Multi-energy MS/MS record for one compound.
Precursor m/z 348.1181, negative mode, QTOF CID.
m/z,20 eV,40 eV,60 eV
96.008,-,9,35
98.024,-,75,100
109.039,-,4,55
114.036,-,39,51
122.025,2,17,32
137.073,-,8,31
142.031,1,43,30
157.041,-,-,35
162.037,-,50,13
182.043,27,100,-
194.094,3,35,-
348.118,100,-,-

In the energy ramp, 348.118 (C14H17F3N3O4-) starts as the base peak and 98.024 (C4H4NO2-) ends as it.
1. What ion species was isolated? [M-H]-
2. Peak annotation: 182.043 C6H7F3NO2-, 162.037 C6H6F2NO2-, 142.031 C6H5FNO2-, 109.039 C5H5N2O-, 98.024 C4H4NO2-, 96.008 C4H2NO2-
3. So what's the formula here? C14H18F3N3O4
4. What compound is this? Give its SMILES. CC(C)c1noc(CCC(=O)N2CC(C(=O)O)C(C(F)(F)F)C2)n1
